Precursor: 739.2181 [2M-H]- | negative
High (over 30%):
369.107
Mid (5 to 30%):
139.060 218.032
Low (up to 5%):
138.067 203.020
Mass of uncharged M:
370.1133
Formula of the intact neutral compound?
C15H22N4O3S2
Present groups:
sulfonamide; piperidine; thiophene
2D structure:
CC(C)(C)c1ccc(S(=O)(=O)N2CCC(c3nc(=O)[nH][nH]3)CC2)s1
Substance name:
5-{1-[(5-tert-butylthiophen-2-yl)sulfonyl]piperidin-4-yl}-2,3-dihydro-1H-1,2,4-triazol-3-one
Instrument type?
Bruker timsTOF Pro 2
CE:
60 eV
Collision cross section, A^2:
254.2
